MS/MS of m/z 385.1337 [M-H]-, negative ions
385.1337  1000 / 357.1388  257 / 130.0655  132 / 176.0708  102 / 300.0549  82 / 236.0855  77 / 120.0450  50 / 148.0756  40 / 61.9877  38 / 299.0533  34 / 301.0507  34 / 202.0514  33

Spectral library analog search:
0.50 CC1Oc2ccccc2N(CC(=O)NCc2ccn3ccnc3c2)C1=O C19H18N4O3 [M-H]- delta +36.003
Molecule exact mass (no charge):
386.1413
Deduce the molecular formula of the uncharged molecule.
C19H22N4O3S
Assign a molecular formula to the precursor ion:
C19H21N4O3S-
What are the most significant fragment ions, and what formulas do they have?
357.1388 C18H21N4O2S-; 202.0514 C11H8NO3-; 176.0708 C10H10NO2-; 130.0655 C9H8N-; 120.0450 C7H6NO-
Assigned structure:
CC1Oc2ccccc2N(CC(=O)NC2CCN(c3nccs3)CC2)C1=O
Which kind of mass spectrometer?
Orbitrap ID-X
CE:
NCE 20
